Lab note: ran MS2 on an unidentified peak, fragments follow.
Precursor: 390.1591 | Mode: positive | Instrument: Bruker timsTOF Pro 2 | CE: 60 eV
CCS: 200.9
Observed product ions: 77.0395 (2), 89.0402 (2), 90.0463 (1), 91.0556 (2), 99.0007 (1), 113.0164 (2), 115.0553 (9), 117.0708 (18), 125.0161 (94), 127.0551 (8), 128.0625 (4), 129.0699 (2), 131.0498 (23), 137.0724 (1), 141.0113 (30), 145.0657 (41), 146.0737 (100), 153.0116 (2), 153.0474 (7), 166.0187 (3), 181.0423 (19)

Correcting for [M+H]+, the parent compound comes out at 390.1591 - 1.0073 = 389.1518 Da.
Formula: C20H24ClN3O3, +3.1 ppm, RDBE 10 (one of 104 candidates at 10 ppm).
How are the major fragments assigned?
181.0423 C10H10ClO+, loss of C10H15N3O2
153.0474 C9H10Cl+, loss of C11H15N3O3
145.0657 C10H9O+, loss of C10H16ClN3O2
141.0113 C7H6ClO+, loss of C13H19N3O2
131.0498 C9H7O+, loss of C11H18ClN3O2
127.0551 C10H7+, loss of C10H18ClN3O3
125.0161 C7H6Cl+, loss of C13H19N3O3; chlorobenzyl
117.0708 C9H9+, loss of C11H16ClN3O3
115.0553 C9H7+, loss of C11H18ClN3O3
The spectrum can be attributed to N-(8-chloro-2,3,4,5-tetrahydro-1-benzoxepin-5-yl)-3-(3-cyclopentyl-1,2,4-oxadiazol-5-yl)propanamide, C20H24ClN3O3, O=C(CCc1nc(C2CCCC2)no1)NC1CCCOc2cc(Cl)ccc21.
Any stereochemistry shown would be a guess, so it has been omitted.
